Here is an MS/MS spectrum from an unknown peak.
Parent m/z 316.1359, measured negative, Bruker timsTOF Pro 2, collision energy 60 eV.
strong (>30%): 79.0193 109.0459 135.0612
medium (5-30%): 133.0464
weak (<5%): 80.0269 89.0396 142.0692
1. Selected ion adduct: [M-H]-
2. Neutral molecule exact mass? 317.1427
3. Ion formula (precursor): C18H19FNO3-
4. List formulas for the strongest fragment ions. 135.0612 C9H8F-; 133.0464 C9H6F-; 109.0459 C7H6F-; 80.0269 C5H4O-; 79.0193 C5H3O-
5. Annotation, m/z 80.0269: C5H4O-
6. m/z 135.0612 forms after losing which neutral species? C9H11NO3
7. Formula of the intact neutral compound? C18H20FNO3
8. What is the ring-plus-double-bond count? 9
9. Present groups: carboxylic acid, tertiary amine, benzene ring, piperidine, furan, aryl fluoride
10. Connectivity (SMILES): O=C(O)c1ccoc1CN1CCC(Cc2cccc(F)c2)CC1
